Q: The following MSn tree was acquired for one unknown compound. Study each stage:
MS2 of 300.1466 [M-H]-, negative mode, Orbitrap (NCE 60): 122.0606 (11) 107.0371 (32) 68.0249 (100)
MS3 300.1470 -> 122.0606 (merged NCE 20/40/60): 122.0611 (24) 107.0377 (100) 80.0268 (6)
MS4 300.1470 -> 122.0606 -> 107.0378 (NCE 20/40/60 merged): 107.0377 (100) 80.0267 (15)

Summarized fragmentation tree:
C15H18N5O2- -(C8H10N4O)-> C7H8NO- -(CH3)-> C6H5NO-
FORMULA	C15H19N5O2
SMILES	COc1cccc(NC(=O)N2CCCC2Cn2cncn2)c1
